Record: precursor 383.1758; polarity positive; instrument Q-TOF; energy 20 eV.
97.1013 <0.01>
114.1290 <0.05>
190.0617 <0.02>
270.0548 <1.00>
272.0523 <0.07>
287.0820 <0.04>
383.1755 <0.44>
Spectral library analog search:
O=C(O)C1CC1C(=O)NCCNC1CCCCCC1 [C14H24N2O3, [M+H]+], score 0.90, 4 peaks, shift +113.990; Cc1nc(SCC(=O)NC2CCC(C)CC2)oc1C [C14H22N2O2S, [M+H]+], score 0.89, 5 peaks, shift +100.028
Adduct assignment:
[M+H]+
Composition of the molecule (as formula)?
C17H26N4O4S
Which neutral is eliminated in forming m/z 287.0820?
C7H12
From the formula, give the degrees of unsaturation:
7
Structure, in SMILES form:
CC1CCCCC1NC(=O)Cn1cnc2c(c1=O)CCN(S(C)(=O)=O)C2
